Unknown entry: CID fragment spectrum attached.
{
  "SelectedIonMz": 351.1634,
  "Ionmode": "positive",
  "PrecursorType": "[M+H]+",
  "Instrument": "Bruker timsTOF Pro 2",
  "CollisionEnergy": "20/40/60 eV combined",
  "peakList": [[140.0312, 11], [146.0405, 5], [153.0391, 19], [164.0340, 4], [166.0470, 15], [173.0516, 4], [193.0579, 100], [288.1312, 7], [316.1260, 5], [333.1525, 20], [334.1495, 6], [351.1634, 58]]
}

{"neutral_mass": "350.1554", "precursor_ion": "C17H21F2N4O2+", "fragments": "333.1525 C17H19F2N4O+; 316.1260 C17H16F2N3O+; 288.1312 C16H16F2N3+; 193.0579 C10H7F2N2+; 146.0405 C9H5FN+", "formula": "C17H20F2N4O2", "smiles": "c1cc(-n2ccc(CN3CCCC(O)(CC(N)=O)C3)n2)c(F)cc1F"}
